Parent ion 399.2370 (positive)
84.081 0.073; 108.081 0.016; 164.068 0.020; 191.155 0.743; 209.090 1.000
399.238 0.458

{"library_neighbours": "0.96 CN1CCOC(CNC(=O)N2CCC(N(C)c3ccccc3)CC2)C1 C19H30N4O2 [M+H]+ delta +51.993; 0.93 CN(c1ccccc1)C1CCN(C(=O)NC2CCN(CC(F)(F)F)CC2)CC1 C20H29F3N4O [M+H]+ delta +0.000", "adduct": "[M+H]+", "candidate_formulas": "C15H35N4O6P (+0.8 ppm), C20H29F3N4O (+0.9 ppm), C23H28F2N4 (+3.8 ppm), C16H33F2N4O3P (+9.8 ppm); 61 CHNOPSFCl formulas within 10 ppm", "formula": "C20H29F3N4O", "diagnostic_ions": "84.081 = tetrahydropyridinium (piperidine type)", "groups": "tertiary amine; aniline nitrogen; urea; benzene ring; piperidine; pyrrolidine; trifluoromethyl", "smiles": "CN(c1ccccc1)C1CCN(C(=O)NCC2CCN(CC(F)(F)F)C2)CC1", "instrument": "Bruker timsTOF Pro 2", "collision_energy": "20 eV", "ccs": "191.2"}
